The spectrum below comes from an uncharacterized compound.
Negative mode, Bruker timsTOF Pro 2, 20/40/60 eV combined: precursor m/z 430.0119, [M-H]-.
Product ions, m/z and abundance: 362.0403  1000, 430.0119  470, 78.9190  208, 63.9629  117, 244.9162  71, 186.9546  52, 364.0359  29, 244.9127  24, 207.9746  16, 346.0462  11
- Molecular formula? C17H19BrFNO4S
- Molecular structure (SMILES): c1cc(OC)c(C(C)NS(=O)(=O)Cc2ccc(Br)cc2F)cc1OC
